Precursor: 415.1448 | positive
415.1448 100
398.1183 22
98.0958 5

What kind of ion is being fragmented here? [M+H]+
What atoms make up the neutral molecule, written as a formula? C17H20F6N2O3
Product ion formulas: 398.1183 C17H18F6NO3+; 98.0958 C6H12N+
Determine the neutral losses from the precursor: H3N (ammonia) to 398.1183
What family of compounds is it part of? Benzenoids > Benzene and substituted derivatives > Benzoic acids and derivatives
Which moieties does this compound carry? amide; secondary amine; benzene ring; piperidine; trifluoromethyl
Which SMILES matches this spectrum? O=C(NCC1CCCCN1)c1cc(OCC(F)(F)F)ccc1OCC(F)(F)F
What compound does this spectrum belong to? flecainide
Instrument: Orbitrap ID-X
Energy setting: NCE 20%
